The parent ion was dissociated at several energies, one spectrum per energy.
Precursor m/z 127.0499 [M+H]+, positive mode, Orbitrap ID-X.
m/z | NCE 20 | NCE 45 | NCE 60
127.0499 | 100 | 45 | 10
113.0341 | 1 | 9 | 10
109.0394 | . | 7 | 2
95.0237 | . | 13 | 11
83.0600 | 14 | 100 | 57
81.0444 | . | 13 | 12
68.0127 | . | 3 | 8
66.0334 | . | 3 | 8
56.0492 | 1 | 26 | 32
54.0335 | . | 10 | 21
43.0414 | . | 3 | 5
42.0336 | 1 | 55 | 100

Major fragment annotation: 95.0237 C4H3N2O+, 83.0600 C4H7N2+, 81.0444 C4H5N2+
Deduce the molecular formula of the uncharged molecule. C5H6N2O2
Enter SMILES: Cn1cncc1C(=O)O
